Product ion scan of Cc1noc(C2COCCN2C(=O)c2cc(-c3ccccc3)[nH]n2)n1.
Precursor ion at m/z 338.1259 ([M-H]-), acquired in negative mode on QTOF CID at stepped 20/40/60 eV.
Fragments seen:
143.0613 100
184.0661 12
187.0514 89
210.0659 34
212.0828 57
224.0813 13
254.0974 12
338.1271 71
